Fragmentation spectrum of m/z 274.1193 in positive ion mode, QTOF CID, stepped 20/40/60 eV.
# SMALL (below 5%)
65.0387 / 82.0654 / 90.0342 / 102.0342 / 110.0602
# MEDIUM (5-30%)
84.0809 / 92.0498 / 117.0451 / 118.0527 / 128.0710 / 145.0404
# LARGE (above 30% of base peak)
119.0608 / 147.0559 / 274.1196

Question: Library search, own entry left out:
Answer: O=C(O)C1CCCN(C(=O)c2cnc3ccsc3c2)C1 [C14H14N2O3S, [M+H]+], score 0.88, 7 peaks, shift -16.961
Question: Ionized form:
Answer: [M+H]+
Question: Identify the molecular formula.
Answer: C14H15N3O3
Question: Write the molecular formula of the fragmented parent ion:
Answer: C14H16N3O3+
Question: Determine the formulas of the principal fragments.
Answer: 147.0559 C8H7N2O+, 145.0404 C8H5N2O+, 119.0608 C7H7N2+, 118.0527 C7H6N2+, 92.0498 C6H6N+
Question: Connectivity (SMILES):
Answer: O=C(O)C1CCCN(C(=O)c2c[nH]c3ncccc23)C1
